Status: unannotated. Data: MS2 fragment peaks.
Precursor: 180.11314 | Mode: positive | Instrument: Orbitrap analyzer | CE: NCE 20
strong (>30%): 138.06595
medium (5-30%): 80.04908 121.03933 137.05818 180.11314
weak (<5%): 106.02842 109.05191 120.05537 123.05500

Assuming [M+H]+, subtracting the adduct gives 180.11314 - 1.0073 = 179.1059 Da for the neutral.
The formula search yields C9H13N3O as the only fit within 5 ppm (error 0.0 ppm; RDBE 5).
Assign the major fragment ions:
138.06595 C6H8N3O+, loss of propene (C3H6)
137.05818 C6H7N3O+, loss of C3H7
123.05500 C6H7N2O+, loss of C3H7N
121.03933 C6H5N2O+, loss of C3H9N
120.05537 C6H6N3+, loss of C3H8O
80.04908 C5H6N+, loss of C4H8N2O
Structural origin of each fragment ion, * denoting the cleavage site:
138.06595 *NNC(=O)c1ccncc1
137.05818 *NNC(=O)c1ccncc1
123.05500 *NC(=O)c1ccncc1
121.03933 *NC(=O)c1ccncc1
The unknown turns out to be iproniazid; its formula is C9H13N3O and its SMILES is CC(C)NNC(=O)c1ccncc1.
Chemical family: Organoheterocyclic compounds > Pyridines and derivatives > Pyridinecarboxylic acids and derivatives
